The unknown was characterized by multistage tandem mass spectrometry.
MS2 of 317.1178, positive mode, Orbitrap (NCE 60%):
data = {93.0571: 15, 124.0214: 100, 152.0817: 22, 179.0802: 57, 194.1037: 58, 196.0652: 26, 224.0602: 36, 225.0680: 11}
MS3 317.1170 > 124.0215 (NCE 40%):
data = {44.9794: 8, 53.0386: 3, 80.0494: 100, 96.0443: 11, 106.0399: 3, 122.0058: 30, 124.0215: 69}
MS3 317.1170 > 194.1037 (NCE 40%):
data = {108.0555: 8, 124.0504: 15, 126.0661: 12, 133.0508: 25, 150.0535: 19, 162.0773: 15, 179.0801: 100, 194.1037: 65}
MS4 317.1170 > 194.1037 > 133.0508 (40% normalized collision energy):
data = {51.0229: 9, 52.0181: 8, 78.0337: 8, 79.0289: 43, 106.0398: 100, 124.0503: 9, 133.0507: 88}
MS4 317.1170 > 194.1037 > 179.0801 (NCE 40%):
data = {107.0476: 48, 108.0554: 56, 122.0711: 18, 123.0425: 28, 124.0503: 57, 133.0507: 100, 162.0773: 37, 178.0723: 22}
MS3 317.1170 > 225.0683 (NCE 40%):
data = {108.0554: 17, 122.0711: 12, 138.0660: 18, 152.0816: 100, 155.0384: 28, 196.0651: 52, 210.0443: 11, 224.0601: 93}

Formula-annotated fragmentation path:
C14H17N6OS+ -(C8H11N5O)-> C6H6NS+
C14H17N6OS+ -(C6H5NS)-> C8H12N5O+ -(C2H7NO)-> C6H5N4+
C14H17N6OS+ -(C6H5NS)-> C8H12N5O+ -(CH3)-> C7H9N5O+
C14H17N6OS+ -(C6H6N)-> C8H11N5OS+
{"adduct": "[M+H]+", "formula": "C14H16N6OS", "smiles": "COc1nn(C)cc1-c1nnc(SCc2ccccn2)n1C"}
